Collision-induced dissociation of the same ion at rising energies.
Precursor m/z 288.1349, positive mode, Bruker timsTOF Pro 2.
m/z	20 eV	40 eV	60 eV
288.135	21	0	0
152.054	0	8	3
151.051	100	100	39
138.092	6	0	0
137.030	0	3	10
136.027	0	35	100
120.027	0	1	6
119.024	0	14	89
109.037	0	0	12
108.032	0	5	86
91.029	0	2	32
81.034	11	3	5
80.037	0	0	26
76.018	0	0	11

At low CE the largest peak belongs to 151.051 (C7H7N2O2+); by high CE, 136.027 (C6H4N2O2+) is largest.
1. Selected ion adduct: [M+H]+
2. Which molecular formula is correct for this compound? C15H17N3O3
3. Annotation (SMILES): COc1ccc(NC(=O)N(Cc2ccco2)C2CC2)cn1
